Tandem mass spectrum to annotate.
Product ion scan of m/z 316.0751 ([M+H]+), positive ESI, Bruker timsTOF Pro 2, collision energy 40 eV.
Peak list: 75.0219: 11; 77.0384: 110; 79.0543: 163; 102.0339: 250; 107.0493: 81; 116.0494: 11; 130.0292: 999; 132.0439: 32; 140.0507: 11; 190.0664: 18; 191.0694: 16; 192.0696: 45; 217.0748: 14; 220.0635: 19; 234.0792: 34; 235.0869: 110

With [M+H]+ as the ion type, we get M = 316.0751 - 1.0073 = 315.0678.
Elemental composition C15H13N3O3S (+0.2 ppm, RDBE 11), picked from 64 formulas within 10 ppm.
Fragment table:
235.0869 C15H11N2O+, loss of H3NO2S
234.0792 C15H10N2O+, loss of H4NO2S
132.0439 C8H6NO+, loss of C7H8N2O2S
130.0292 C8H4NO+, loss of C7H10N2O2S
107.0493 C7H7O+, loss of C8H7N3O2S
102.0339 C7H4N+, loss of C8H10N2O3S
79.0543 C6H7+, loss of C9H7N3O3S
77.0384 C6H5+, loss of C9H9N3O3S; phenyl
Assign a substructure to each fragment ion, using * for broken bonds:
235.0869 *c1cc(NC(=O)c2cccc(C#N)c2)ccc1C
234.0792 *c1cc(NC(=O)c2cccc(C#N)c2)ccc1C
132.0439 *C(=O)c1cccc(C#N)c1
130.0292 *C(=O)c1cccc(C#N)c1
All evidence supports C15H13N3O3S with the connectivity c1cc(C#N)cc(C(=O)Nc2ccc(C)c(S(N)(=O)=O)c2)c1.
